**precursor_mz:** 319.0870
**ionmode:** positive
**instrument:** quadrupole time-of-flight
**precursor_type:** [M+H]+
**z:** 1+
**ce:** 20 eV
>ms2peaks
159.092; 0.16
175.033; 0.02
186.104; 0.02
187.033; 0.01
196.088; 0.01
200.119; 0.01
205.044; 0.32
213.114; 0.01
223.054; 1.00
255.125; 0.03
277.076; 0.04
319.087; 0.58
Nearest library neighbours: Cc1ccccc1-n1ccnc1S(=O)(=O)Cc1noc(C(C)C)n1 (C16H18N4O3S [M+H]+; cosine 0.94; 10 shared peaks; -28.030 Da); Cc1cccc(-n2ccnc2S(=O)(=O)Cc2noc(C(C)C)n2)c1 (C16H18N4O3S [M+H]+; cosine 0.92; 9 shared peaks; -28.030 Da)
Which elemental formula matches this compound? C14H14N4O3S
Assigned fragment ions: 277.076 C12H13N4O2S+; 223.054 C10H11N2O2S+; 205.044 C10H9N2OS+; 159.092 C10H11N2+
Which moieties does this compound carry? sulfone; benzene ring; imidazole
Top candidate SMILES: n1c(CS(=O)(=O)c2nccn2-c2ccccc2C)noc1C
